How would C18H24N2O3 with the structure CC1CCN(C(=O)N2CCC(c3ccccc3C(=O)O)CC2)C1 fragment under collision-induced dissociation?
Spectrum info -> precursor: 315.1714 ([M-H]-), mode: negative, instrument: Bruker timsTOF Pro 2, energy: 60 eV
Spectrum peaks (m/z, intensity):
<Mz>103.0569 115.0543 117.0344 153.1043 158.0633 158.0989 184.0762 186.1059 207.0261 271.1715</Mz>
<y>20 14 75 100 20 28 26 12 3 2</y>
CCS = 183.7
